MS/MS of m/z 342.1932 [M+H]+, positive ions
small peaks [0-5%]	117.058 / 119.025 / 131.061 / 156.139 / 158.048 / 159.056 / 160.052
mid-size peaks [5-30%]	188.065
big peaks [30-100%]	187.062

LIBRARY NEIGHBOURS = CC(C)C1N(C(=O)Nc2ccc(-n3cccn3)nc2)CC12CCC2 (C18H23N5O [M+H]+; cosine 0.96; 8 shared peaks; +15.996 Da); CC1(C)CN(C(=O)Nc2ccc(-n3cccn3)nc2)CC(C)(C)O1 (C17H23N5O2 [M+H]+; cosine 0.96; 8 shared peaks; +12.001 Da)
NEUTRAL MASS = 341.1852
FORMULA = C18H23N5O2
PRECURSOR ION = C18H24N5O2+
GROUPS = urea; pyridine; piperidine; pyrazole
SMILES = O=C(Nc1ccc(-n2cccn2)nc1)N1CCCC2(CCOCC2)C1
INSTRUMENT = Bruker timsTOF Pro 2
COLLISION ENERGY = 40 eV
CCS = 187.0
